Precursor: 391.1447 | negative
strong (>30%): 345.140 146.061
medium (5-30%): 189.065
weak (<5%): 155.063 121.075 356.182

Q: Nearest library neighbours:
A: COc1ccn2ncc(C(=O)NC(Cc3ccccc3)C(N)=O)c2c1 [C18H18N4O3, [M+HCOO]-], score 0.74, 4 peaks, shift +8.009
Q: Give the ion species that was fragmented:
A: [M+HCOO]-
Q: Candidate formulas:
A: C17H22N4O2S (+0.4 ppm), C12H25F3N4S2 (-2.2 ppm), C24H23Cl (-6.7 ppm), C12H20ClFN8O (+9.3 ppm); 66 CHNOPSFCl formulas within 10 ppm
Q: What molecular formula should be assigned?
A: C17H22N4O2S
Q: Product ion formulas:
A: 345.140 C17H21N4O2S-; 155.063 C7H11N2S-; 146.061 C9H8NO-
Q: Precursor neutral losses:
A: CH2O2 (formic acid from the adduct) to 345.140
Q: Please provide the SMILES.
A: CCc1nc(C(C)NC(=O)NCCc2cccc(C(N)=O)c2)cs1
Q: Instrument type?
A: Bruker timsTOF Pro 2
Q: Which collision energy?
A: 20/40 eV combined
Q: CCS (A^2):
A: 194.9
